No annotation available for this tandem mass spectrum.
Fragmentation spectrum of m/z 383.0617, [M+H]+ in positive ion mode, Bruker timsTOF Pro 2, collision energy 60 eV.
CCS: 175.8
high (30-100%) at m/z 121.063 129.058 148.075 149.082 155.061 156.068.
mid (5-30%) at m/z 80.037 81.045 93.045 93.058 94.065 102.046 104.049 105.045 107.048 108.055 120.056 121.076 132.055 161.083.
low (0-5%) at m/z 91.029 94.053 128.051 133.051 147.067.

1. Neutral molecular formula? C17H15BrN6
2. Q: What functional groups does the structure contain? aniline nitrogen; benzene ring; pyridine; pyrazole; aryl bromide
3. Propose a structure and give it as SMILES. Cc1n[nH]c2ncc(NCc3c[nH]nc3-c3ccc(Br)cc3)cc12
